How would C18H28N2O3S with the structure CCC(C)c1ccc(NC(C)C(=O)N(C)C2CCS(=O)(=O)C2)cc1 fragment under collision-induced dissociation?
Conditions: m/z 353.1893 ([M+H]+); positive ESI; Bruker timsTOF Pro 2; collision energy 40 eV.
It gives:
|ProductMz|rel. int.|Ion|
|---:|---:|---:|
|120.081|15|C8H10N+|
|146.097|3|C10H12N+|
|147.105|7|C10H13N+|
|176.144|100|C12H18N+|
